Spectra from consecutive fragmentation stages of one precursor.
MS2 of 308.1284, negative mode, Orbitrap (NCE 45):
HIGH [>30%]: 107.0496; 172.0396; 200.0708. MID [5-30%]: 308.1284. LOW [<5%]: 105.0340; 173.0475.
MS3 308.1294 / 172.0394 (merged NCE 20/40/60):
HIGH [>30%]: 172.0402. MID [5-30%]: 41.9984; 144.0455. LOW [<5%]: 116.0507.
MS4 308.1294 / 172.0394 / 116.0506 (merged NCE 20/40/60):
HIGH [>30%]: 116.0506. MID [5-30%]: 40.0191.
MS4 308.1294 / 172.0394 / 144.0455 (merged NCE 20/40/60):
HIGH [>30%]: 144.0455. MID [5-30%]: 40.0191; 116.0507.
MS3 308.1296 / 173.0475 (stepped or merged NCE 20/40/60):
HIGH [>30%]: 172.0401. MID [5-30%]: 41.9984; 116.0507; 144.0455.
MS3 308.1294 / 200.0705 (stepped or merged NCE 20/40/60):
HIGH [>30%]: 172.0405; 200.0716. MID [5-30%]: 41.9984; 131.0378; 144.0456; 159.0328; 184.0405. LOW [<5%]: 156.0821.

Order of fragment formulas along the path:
C19H18NO3-, minus C9H12O gives C10H6NO2-, minus C2O2 gives C8H6N-
C19H18NO3-, minus C9H12O gives C10H6NO2-, minus CO gives C9H6NO-
C19H18NO3-, minus C9H11O gives C10H7NO2-
C19H18NO3-, minus C7H8O gives C12H10NO2-
Question: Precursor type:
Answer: [M-H]-
Question: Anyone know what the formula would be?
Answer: C19H19NO3
Question: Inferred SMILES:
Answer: O=c1c(CCCOCc2ccccc2)c(O)[nH]c2ccccc12
